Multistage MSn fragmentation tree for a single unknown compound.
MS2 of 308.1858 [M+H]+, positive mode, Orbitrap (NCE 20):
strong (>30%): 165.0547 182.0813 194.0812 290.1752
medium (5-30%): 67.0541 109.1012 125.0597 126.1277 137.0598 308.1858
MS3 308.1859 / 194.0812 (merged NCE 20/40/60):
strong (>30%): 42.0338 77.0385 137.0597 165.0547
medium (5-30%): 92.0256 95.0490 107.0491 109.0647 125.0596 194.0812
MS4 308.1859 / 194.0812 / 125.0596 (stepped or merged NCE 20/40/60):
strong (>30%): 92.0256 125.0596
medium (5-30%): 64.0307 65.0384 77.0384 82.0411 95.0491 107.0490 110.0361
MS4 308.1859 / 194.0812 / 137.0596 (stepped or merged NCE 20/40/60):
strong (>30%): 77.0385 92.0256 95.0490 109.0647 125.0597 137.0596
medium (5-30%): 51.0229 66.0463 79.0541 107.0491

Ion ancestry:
C17H26NO4+, minus C7H14O gives C10H12NO3+, minus C3H3NO gives C7H9O2+
C17H26NO4+, minus C7H14O gives C10H12NO3+, minus C2H3NO gives C8H9O2+
- Neutral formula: C17H25NO4
- Annotation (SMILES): COc1cccc(OCC(=O)NCC(O)C2CCCCC2)c1
